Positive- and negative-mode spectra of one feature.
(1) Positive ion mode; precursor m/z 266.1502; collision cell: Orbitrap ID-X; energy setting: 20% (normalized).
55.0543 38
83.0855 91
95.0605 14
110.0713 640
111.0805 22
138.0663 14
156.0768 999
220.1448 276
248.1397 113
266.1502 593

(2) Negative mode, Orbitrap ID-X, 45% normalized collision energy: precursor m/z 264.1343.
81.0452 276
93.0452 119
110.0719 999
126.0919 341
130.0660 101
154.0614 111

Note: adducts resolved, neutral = 265.1429 from 266.1502 as [M+H]+; 265.1416 from 264.1343 as [M-H]-.
{"formula": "C13H19N3O3", "fragments": "from the [M+H]+ precursor, 248.1397 C13H18N3O2+, 220.1448 C12H18N3O+, 156.0768 C6H10N3O2+, 110.0713 C5H8N3+, 83.0855 C6H11+", "smiles": "CC1(C)CC(C(=O)NC(Cc2cnc[nH]2)C(=O)O)C1"}
